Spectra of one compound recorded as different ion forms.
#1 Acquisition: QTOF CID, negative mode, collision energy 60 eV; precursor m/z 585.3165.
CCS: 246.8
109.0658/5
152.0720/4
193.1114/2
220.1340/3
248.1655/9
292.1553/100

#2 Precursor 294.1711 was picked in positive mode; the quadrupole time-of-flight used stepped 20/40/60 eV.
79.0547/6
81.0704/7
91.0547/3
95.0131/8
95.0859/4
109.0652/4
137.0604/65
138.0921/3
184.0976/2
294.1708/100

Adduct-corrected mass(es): 293.1619 from 585.3165 as [2M-H]-, 293.1638 from 294.1711 as [M+H]+.
Q: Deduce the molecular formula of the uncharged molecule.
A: C16H23NO4
Q: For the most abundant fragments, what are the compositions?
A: from the [M+H]+ precursor, 137.0604 C8H9O2+, 95.0859 C7H11+, 95.0131 C5H3O2+, 81.0704 C6H9+, 79.0547 C6H7+
Q: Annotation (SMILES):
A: CC(C)c1occc1C(=O)N1CCC(CCC(=O)O)CC1
